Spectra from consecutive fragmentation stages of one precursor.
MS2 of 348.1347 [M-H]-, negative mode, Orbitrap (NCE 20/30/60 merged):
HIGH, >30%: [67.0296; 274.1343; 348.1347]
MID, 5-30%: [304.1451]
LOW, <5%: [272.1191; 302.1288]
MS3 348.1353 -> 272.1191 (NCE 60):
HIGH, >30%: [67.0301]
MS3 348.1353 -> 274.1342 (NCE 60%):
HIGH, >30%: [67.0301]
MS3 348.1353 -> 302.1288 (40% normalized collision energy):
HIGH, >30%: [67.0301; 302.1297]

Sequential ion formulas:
C20H18N3O3- -(C2H4O3)-> C18H14N3-
C20H18N3O3- -(C2H2O3)-> C18H16N3-
C20H18N3O3- -(CH2O2)-> C19H16N3O-
Give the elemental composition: C20H19N3O3. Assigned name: rac-(2R,3R)-2-(5-{3-[(1H-pyrazol-1-yl)methyl]phenyl}pyridin-3-yl)oxolane-3-carboxylic acid. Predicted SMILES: O=C(O)C1CCOC1c1cncc(-c2cccc(Cn3cccn3)c2)c1.
